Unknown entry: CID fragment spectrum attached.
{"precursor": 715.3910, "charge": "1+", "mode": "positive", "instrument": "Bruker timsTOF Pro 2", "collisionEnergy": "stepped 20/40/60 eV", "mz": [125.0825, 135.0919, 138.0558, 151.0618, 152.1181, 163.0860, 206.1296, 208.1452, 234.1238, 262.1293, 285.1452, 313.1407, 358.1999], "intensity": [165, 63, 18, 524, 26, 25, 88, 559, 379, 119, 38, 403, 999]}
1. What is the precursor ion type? [2M+H]+
2. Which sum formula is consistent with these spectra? C17H23N7O2
3. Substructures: amide, lactam, pyrazole
4. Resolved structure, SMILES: CCN1C(=O)CC(C(=O)Nc2nncn2C2CC2)C1c1cnn(C)c1C
